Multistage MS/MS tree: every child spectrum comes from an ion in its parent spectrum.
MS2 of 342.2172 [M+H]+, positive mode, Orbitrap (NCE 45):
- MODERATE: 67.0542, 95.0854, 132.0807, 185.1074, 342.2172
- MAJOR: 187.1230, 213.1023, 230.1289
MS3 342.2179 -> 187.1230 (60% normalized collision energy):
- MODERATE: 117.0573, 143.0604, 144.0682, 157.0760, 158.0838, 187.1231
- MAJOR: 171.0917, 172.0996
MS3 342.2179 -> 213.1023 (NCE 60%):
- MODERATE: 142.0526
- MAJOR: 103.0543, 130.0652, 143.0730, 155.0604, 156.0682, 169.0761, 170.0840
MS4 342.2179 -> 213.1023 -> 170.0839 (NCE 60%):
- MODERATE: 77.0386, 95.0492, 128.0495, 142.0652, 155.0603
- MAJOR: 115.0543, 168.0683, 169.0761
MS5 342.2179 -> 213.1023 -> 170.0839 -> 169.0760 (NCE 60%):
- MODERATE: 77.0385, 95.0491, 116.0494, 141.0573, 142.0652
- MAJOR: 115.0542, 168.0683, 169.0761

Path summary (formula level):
C20H28N3O2+ -(C8H13NO2)-> C12H15N2+
C20H28N3O2+ -(C7H15NO)-> C13H13N2O+ -(C2H3O)-> C11H10N2+ -(H)-> C11H9N2+
1. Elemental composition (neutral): C20H27N3O2
2. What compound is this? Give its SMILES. CCc1nc2ccc(C(=O)NC3CCC(CO)CC3)cc2nc1CC
